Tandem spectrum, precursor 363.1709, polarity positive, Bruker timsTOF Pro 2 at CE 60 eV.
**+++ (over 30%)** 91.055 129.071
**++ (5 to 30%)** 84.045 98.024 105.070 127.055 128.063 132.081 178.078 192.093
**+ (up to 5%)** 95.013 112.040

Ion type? [M+H]+
Neutral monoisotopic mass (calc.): 362.1630
Provide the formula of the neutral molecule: C22H22N2O3
Annotate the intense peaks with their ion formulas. 178.078 C14H10+; 129.071 C10H9+; 128.063 C10H8+; 98.024 C4H4NO2+; 91.055 C7H7+
Report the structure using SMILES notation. O=C1CC(CC(=O)N2CCc3ccccc3C2Cc2ccccc2)C(=O)N1
